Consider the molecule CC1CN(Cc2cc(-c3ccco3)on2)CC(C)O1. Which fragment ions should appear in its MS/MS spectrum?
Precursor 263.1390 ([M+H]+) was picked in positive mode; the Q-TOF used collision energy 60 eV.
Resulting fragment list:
68.050|5;70.065|100;71.073|39;73.051|3;77.039|8;80.049|7;82.065|5;84.045|3;84.081|71;85.089|33;86.060|17;94.066|19;95.012|16;95.073|27;98.061|4;98.097|9;100.112|7;110.097|49;113.085|3;128.107|66.
